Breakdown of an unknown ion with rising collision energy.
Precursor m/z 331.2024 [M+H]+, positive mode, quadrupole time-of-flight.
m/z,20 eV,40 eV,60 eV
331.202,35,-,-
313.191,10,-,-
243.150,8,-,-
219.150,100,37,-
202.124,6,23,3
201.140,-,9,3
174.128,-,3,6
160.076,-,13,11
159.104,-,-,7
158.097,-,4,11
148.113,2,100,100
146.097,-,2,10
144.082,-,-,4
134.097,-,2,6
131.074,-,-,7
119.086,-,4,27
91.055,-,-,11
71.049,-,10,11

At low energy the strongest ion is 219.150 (C13H19N2O+), but at high energy 148.113 (C10H14N+) outgrows it.
FORMULA	C19H26N2O3
SMILES	Cc1cc(C)cc(C)c1N1CCC(NC(=O)CC2CCCO2)C1=O
